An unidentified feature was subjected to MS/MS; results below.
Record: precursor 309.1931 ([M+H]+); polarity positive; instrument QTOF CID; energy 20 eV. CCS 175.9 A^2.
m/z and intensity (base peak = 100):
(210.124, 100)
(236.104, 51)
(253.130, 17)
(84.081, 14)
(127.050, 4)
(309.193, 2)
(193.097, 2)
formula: C15H24N4O3
groups: amide; urea; piperidine
smiles: C1CN(C(=O)NC(C)(C)C)CCC1NC(=O)c1cc(C)no1
